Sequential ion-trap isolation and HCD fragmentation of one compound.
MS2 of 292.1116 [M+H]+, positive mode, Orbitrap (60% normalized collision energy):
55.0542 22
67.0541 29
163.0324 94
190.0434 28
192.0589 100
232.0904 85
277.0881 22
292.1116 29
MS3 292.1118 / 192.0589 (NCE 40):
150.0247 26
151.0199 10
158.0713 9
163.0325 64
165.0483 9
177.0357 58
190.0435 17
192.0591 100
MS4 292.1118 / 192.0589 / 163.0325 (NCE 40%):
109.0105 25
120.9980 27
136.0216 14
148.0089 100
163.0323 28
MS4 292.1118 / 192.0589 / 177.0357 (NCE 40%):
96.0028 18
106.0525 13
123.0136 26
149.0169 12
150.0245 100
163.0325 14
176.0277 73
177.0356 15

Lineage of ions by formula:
C14H18N3O2S+, minus C5H8O2 gives C9H10N3S+, minus CH3N gives C8H7N2S+
C14H18N3O2S+, minus C5H8O2 gives C9H10N3S+, minus CH3 gives C8H7N3S+
- Which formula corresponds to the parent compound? C14H17N3O2S
- Give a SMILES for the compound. CCc1cc2c(N3CC(C)C(C(=O)O)C3)ncnc2s1
